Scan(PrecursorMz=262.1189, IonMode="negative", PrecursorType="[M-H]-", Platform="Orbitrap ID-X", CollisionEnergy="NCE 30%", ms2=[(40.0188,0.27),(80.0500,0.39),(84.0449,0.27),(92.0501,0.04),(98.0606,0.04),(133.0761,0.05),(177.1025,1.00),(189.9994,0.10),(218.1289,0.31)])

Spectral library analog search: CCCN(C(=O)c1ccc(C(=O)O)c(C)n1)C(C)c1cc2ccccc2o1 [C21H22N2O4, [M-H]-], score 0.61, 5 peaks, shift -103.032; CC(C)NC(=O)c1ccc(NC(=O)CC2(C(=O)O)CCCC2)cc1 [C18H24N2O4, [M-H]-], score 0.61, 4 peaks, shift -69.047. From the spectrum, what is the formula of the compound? C13H17N3O3. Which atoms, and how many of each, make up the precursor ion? C13H16N3O3-. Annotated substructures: carboxylic acid; amide; piperidine; pyrazole. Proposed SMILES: O=C(O)c1cc(C2CCN(C(=O)C3CC3)CC2)[nH]n1.
